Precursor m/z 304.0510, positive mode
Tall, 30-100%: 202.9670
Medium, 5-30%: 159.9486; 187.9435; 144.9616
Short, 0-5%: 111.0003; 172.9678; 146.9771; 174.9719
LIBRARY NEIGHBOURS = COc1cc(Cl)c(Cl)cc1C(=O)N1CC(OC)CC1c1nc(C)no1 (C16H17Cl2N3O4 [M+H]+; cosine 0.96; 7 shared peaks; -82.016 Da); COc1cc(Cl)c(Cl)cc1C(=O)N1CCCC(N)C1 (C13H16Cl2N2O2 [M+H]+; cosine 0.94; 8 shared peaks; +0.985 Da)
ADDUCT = [M+H]+
NEUTRAL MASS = 303.0429
FORMULA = C13H15Cl2NO3
FRAGMENTS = 202.9670 C8H5Cl2O2+, 187.9435 C7H2Cl2O2+, 159.9486 C6H2Cl2O+
SMILES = Clc1cc(OC)c(C(=O)N2CCCOCC2)cc1Cl
INSTRUMENT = Bruker timsTOF Pro 2
COLLISION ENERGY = 40 eV
CCS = 164.8
